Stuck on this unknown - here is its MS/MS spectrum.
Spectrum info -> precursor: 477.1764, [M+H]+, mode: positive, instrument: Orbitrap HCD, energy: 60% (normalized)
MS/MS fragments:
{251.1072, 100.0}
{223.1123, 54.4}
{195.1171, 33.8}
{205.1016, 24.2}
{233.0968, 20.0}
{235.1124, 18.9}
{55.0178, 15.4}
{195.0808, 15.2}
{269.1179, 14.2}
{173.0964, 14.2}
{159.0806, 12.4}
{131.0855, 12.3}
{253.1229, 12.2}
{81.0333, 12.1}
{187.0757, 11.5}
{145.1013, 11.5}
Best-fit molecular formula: C24H28O10. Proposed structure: COC(=O)C1(O)C(OC(C)=O)CCC2C3(CC(c4ccoc4)OC3=O)C(C)=CCC21C(=O)OC.
